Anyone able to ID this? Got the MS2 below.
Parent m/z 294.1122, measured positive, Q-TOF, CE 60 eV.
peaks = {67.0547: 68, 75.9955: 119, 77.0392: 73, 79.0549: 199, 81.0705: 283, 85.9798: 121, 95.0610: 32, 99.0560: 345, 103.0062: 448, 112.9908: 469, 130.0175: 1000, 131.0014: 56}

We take [M+H]+, so the intact neutral weighs 294.1122 - 1.0073 = 293.1049 Da.
formula_candidates=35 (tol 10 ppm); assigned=C13H16ClN5O; error=+2.0 ppm; rdbe=8
Product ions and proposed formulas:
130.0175 C4H5ClN3+, loss of C9H12N2O
112.9908 C4H2ClN2+, loss of C9H15N3O
99.0560 C4H7N2O+, loss of C9H10ClN3
81.0705 C6H9+, loss of C7H8ClN5O
79.0549 C6H7+, loss of C7H10ClN5O
Product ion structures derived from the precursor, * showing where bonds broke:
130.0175 *Nc1ncc(Cl)cn1
112.9908 *c1ncc(Cl)cn1
99.0560 *Cc1nnc(C)o1
81.0705 *CC1CCC(*)C1
Name: 5-chloro-N-[(1S,3R)-3-[(5-methyl-1,3,4-oxadiazol-2-yl)methyl]cyclopentyl]pyrimidin-2-amine; Formula: C13H16ClN5O; SMILES: Cc1nnc(CC2CCC(Nc3ncc(Cl)cn3)C2)o1
